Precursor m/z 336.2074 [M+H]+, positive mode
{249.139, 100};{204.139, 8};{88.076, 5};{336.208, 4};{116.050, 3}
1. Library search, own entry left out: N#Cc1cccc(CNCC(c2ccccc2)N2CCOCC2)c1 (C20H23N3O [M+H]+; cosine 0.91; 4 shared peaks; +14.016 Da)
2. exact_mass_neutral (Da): 335.1998
3. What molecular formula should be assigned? C21H25N3O
4. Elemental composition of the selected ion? C21H26N3O+
5. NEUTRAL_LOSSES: C4H9NO (morpholine) to 249.139
6. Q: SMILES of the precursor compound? Cc1cccc(C(CNCc2cccc(C#N)c2)N2CCOCC2)c1
7. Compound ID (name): 3-({[2-(3-methylphenyl)-2-(morpholin-4-yl)ethyl]amino}methyl)benzonitrile
8. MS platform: Bruker timsTOF Pro 2
9. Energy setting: 20 eV
10. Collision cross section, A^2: 182.8
